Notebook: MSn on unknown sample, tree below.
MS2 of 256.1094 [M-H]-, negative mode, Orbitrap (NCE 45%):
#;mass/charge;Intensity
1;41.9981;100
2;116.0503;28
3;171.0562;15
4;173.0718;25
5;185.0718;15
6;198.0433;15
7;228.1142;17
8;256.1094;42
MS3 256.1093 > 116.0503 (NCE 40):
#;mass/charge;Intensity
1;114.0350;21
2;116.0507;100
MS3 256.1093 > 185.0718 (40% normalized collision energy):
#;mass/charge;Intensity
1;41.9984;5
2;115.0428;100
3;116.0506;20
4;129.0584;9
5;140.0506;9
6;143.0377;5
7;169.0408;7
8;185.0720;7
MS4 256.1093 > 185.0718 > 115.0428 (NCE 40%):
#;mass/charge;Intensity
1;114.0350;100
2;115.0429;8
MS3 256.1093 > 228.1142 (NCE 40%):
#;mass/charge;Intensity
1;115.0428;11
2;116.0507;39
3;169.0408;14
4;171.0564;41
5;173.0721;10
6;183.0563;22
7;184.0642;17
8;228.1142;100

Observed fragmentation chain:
C14H14N3O2- -(C6H8N2O2)-> C8H6N-
C14H14N3O2- -(C3H5NO)-> C11H9N2O- -(C3H4NO)-> C8H5N-
C14H14N3O2- -(CO)-> C13H14N3O-
formula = C14H15N3O2
smiles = c1cc(C(=O)N2CCCNC(=O)C2)cc2[nH]ccc12
